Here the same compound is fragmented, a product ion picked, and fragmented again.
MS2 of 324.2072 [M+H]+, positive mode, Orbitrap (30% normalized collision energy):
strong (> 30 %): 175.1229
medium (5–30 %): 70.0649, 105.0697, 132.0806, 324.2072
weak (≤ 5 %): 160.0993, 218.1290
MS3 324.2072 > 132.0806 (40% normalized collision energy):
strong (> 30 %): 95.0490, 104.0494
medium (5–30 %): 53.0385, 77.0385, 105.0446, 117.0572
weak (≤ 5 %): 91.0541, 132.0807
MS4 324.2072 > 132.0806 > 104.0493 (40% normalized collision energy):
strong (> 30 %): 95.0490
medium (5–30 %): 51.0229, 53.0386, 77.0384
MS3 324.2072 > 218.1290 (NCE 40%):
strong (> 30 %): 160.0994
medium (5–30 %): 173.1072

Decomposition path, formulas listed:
C20H26N3O+ -(C11H16N2O)-> C9H10N+ -(C2H4)-> C7H6N+
C20H26N3O+ -(C8H10)-> C12H16N3O+
Proposed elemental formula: C20H25N3O. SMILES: Cc1ccc(CNC(=O)CN2CCN(c3ccccc3)CC2)cc1.
